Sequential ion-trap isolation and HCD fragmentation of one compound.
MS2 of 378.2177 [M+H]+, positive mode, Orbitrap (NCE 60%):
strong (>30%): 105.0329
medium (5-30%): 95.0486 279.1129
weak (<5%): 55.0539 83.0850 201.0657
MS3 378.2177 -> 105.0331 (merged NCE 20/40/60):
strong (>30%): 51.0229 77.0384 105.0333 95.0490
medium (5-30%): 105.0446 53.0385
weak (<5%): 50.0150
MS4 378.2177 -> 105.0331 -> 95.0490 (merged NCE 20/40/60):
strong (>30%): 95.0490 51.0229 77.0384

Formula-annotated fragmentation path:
C23H28N3O2+ -(C16H23N3O)-> C7H5O+
{"formula": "C23H27N3O2", "smiles": "O=C(Nc1ccc2c(c1)CN(C(=O)c1ccccc1)CC2)NC1CCCCC1"}
